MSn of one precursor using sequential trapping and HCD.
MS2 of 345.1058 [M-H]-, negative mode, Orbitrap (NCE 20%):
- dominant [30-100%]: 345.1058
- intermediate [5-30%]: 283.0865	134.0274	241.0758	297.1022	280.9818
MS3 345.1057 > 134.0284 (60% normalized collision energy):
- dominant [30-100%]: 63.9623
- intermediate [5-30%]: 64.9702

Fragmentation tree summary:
C13H21N4O3S2- -(C9H13N3OS)-> C4H8NO2S-
Question: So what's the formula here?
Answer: C13H22N4O3S2
Question: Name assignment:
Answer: N-(cyclopropylmethyl)-6-{[2-hydroxy-2-methyl-3-(methylsulfanyl)propyl]amino}pyridazine-3-sulfonamide
Question: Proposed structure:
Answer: C(NS(=O)(=O)c1ccc(NCC(C)(O)CSC)nn1)C1CC1
